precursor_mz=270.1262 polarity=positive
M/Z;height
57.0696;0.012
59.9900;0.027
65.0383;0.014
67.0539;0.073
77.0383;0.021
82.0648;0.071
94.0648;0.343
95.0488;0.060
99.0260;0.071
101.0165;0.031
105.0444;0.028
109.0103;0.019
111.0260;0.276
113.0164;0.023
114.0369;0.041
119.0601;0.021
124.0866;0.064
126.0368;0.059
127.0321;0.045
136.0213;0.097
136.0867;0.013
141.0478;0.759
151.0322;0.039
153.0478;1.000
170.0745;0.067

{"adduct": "[M+H]+", "formula": "C12H19N3O2S", "fragments": "170.0745 C7H12N3S+, 153.0478 C7H9N2S+, 141.0478 C6H9N2S+, 136.0213 C7H6NS+, 127.0321 C5H7N2S+, 126.0368 C6H8NS+, 94.0648 C6H8N+, 82.0648 C5H8N+", "neutral_losses": "C5H8O2 (a Boc group, as isobutene + CO2) to 170.0745", "smiles": "CC(C)(C)OC(=O)N1CCCC1c1csc(N)n1", "instrument": "Orbitrap ID-X", "collision_energy": "60% (normalized)"}
